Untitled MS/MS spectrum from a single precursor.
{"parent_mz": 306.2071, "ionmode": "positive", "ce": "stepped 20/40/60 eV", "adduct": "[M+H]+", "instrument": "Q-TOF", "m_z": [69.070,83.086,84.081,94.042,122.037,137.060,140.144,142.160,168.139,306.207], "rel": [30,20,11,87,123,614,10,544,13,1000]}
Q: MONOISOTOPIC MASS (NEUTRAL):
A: 305.1991
Q: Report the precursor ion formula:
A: C18H28NO3+
Q: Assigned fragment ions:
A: 142.160 C9H20N+; 137.060 C8H9O2+; 122.037 C7H6O2+
Q: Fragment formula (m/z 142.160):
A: C9H20N+
Q: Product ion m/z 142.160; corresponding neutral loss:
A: C9H8O3
Q: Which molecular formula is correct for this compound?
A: C18H27NO3
Q: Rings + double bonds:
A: 6
Q: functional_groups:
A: amide; phenol; methoxy; benzene ring; piperidine
Q: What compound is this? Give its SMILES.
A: COc1ccc(CC(=O)N2CCCC(C(C)(C)C)C2)cc1O
